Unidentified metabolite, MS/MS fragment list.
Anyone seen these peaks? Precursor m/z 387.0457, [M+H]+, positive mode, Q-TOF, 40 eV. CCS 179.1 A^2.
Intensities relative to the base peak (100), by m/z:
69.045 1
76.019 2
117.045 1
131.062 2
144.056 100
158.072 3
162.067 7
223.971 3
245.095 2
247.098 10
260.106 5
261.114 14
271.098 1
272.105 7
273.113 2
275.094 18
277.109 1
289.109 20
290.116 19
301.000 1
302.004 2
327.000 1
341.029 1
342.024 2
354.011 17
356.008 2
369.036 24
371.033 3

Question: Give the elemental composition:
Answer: C17H15BrN4O2
Question: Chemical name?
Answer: N-(4-bromo-2-methoxy-6-methylphenyl)-4-(1H-pyrazol-1-yl)pyridine-2-carboxamide
Question: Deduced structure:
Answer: COc1cc(Br)cc(C)c1NC(=O)c1cc(-n2cccn2)ccn1
